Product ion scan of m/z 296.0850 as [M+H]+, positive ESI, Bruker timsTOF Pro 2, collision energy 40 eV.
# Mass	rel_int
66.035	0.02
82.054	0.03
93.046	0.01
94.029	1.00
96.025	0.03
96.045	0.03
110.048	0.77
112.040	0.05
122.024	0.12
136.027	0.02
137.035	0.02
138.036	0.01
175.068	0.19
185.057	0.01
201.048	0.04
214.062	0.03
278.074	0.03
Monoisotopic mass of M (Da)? 295.0768
Best-matching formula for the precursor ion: C13H12F2N3O3+
Fragment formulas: 201.048 C8H7F2N2O2+; 175.068 C7H9F2N2O+; 94.029 C5H4NO+
Deduce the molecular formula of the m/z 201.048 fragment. C8H7F2N2O2+
For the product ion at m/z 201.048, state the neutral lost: C5H5NO
Which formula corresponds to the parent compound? C13H11F2N3O3
Number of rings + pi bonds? 9
Which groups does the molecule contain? amide; phenol; pyridine
Give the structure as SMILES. c1ccc(NC(=O)c2ncccc2O)c(OCC(F)F)n1
